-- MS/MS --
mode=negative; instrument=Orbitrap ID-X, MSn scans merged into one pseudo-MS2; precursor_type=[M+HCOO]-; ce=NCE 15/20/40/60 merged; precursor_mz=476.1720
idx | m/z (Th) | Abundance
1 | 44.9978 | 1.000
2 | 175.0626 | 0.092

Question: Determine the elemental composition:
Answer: C19H25N7O3S
Question: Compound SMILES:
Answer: Cc1nn(C)c(C)c1S(=O)(=O)N1CCC(COc2ccc3nnc(C4CC4)n3n2)C1
